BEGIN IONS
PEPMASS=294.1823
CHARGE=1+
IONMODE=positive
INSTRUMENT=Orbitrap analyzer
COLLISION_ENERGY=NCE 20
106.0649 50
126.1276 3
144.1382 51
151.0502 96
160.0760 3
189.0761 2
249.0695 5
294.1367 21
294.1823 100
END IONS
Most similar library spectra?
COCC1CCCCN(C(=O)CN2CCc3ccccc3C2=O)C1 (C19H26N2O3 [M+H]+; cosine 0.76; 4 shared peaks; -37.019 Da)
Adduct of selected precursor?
[M+H]+
Mass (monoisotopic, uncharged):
293.1739
Chemical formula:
C15H23N3O3
Looking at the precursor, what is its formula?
C15H24N3O3+
Major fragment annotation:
151.0502 C7H7N2O2+; 144.1382 C8H18NO+; 126.1276 C8H16N+; 106.0649 C7H8N+
